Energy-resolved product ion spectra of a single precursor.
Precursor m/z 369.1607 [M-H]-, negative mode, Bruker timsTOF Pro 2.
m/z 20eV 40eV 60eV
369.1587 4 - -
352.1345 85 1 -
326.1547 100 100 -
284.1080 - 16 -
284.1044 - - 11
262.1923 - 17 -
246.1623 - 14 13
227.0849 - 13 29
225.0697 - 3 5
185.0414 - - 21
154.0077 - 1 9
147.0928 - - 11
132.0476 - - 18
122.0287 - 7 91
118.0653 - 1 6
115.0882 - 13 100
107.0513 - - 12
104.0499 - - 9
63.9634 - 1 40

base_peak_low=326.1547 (C15H24N3O3S-); base_peak_high=115.0882 (C5H11N2O-)
FRAGMENTS	352.1345 C16H22N3O4S-; 326.1547 C15H24N3O3S-; 284.1080 C12H18N3O3S-; 227.0849 C10H15N2O2S-; 122.0287 C3H8NO2S-; 115.0882 C5H11N2O-; 63.9634 O2S-
FORMULA	C16H26N4O4S
SMILES	CCCC(NC(N)=O)C(=O)NCc1cccc(S(=O)(=O)NC(C)C)c1
